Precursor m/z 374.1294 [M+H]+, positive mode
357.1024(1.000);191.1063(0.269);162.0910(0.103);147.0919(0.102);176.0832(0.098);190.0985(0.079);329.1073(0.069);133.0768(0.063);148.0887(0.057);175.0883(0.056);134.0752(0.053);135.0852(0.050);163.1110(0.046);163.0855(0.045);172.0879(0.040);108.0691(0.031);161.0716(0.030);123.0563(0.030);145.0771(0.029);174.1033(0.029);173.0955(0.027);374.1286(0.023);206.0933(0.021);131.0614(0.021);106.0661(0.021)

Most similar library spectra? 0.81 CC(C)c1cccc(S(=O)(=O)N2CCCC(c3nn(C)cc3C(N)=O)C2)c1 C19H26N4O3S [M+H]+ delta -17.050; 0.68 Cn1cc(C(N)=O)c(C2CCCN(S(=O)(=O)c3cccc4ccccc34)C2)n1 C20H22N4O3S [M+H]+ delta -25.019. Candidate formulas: C17H19N5O3S (+3.4 ppm), C15H29Cl2NO3S (-6.4 ppm), C18H20N3O4P (+8.0 ppm); 105 CHNOPSFCl formulas within 10 ppm. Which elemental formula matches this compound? C17H19N5O3S. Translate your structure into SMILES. Cn1cc(C(N)=O)c(C2CCCN(S(=O)(=O)c3ccccc3C#N)C2)n1. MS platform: Bruker timsTOF Pro 2. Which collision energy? stepped 20/40/60 eV. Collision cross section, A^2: 180.4.
